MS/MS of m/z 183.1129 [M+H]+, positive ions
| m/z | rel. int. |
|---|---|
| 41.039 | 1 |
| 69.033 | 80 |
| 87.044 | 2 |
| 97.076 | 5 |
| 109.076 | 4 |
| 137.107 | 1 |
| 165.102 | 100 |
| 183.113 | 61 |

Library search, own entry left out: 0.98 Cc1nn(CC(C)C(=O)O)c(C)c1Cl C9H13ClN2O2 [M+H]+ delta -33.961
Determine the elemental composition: C9H14N2O2
Q: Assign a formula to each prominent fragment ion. 165.102 C9H13N2O+; 109.076 C6H9N2+; 97.076 C5H9N2+; 69.033 C4H5O+
List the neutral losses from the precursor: H2O (water) to 165.102
RDBE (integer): 4
Which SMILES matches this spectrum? Cc1cc(C)n(CC(C)C(=O)O)n1
Instrument: Orbitrap ID-X
Which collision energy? 20% (normalized)
